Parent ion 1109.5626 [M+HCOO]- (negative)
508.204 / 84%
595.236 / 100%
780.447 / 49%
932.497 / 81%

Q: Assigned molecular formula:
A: C50H80N8O17
Q: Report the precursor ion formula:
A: C51H81N8O19-
Q: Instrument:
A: Orbitrap ID-X
Q: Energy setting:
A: 15% (normalized)
